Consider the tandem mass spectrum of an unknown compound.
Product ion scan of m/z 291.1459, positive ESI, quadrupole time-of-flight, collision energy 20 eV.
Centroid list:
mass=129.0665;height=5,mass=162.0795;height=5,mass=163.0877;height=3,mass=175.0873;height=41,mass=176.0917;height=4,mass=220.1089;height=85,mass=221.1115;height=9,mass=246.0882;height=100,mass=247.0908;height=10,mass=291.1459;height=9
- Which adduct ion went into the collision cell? [M+H]+
- Predicted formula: C14H18N4O3
- Write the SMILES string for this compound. CCNC(=O)NC(=O)CNc1cccc2c1CN(C)C2=O
